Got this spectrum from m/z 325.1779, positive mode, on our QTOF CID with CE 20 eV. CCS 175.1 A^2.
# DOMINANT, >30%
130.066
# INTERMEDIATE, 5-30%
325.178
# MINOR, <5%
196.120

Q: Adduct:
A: [M+H]+
Q: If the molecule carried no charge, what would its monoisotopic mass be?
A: 324.1699
Q: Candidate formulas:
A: C9H22ClFN10 (+1.5 ppm), C17H20N6O (+2.4 ppm), C9H21F5N6O (+2.8 ppm), C16H25ClN4O (-3.3 ppm), C16H27F3OS (-8.8 ppm); 35 CHNOPSFCl formulas within 10 ppm
Q: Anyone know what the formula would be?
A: C17H20N6O
Q: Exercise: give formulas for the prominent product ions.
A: 130.066 C9H8N+
Q: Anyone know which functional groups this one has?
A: amide, tertiary amine, benzene ring, indole, piperidine
Q: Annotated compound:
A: 1-{1-[(1H-indol-4-yl)methyl]piperidin-3-yl}-1H-1,2,4-triazole-3-carboxamide
Q: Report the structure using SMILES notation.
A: NC(=O)c1ncn(C2CCCN(Cc3cccc4[nH]ccc34)C2)n1
